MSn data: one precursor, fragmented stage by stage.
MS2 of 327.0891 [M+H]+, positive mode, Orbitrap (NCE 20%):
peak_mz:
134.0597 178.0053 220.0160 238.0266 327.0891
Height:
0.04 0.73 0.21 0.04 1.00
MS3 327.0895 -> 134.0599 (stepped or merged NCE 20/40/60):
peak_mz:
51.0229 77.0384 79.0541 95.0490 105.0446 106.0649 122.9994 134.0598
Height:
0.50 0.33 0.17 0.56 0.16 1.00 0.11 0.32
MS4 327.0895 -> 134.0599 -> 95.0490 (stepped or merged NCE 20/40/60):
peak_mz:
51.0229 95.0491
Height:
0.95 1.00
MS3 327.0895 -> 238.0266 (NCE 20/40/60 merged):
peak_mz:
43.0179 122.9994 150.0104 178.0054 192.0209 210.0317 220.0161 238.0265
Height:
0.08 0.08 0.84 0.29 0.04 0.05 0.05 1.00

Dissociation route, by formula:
C18H16ClN2O2+ -(C10H8ClNO)-> C8H8NO+ -(C2HN)-> C6H7O+
Q: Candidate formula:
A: C18H15ClN2O2
Q: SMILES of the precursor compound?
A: Cc1onc(-c2ccccc2Cl)c1C(=O)N(C)c1ccccc1
Q: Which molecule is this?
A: 3-(2-chlorophenyl)-N,5-dimethyl-N-phenyl-1,2-oxazole-4-carboxamide
